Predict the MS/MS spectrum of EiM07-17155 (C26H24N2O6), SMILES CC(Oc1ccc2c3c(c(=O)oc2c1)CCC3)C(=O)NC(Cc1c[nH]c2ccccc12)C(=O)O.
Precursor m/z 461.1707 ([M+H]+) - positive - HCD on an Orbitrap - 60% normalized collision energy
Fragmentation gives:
# abundant (above 30% of base peak)
130.064 [C9H8N+],146.059,158.083 [C10H10N2+],170.059 [C11H8NO+],201.090 [C13H13O2+],229.085 [C14H13O3+]
# less abundant (5-30%)
118.065 [C8H8N+],132.080 [C9H10N+],142.065 [C10H8N+],144.080 [C10H10N+],159.091 [C10H11N2+],168.080,170.096,173.096 [C12H13O+],188.070 [C11H10NO2+],203.070 [C12H11O3+]
